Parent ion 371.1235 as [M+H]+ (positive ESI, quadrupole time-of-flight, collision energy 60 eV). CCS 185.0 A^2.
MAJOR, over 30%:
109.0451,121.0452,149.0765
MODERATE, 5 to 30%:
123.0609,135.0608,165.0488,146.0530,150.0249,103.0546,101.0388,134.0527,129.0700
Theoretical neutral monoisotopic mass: 370.1151
Precursor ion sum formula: C20H20FN2O2S+
Major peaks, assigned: 150.0249 C7H6N2S+; 149.0765 C10H10F+; 146.0530 C10H7F+; 135.0608 C9H8F+; 123.0609 C8H8F+; 121.0452 C8H6F+; 109.0451 C7H6F+; 103.0546 C8H7+
Which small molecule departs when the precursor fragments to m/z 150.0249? C13H14FO2
Candidate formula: C20H19FN2O2S
Functional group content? amide; benzene ring; thiazole; aryl fluoride
Enter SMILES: CN(C(=O)C1(c2ccc(F)cc2)CCOCC1)c1nc2ccccc2s1
